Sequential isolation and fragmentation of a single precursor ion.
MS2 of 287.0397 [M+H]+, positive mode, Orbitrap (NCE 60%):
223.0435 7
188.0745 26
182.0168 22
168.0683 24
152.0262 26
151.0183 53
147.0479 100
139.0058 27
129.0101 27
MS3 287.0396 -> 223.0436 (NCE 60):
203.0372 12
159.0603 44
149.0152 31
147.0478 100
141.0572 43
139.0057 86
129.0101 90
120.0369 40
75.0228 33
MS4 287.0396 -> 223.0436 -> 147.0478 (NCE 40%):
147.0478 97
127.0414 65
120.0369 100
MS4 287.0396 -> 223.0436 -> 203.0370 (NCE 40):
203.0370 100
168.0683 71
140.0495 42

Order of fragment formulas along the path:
C12H10ClF2N2O2+ -(CHFO2)-> C11H9ClFN2+ -(FH)-> C11H8ClN2+
1. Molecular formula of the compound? C12H9ClF2N2O2
2. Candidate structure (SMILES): Cc1nn(-c2ccccc2Cl)c(C(F)F)c1C(=O)O
